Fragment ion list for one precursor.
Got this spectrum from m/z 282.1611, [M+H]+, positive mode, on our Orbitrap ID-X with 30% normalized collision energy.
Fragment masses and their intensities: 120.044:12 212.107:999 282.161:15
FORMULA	C17H19N3O
NAME	phentolamine
SMILES	c1(C)ccc(N(CC2=NCCN2)c2cccc(O)c2)cc1
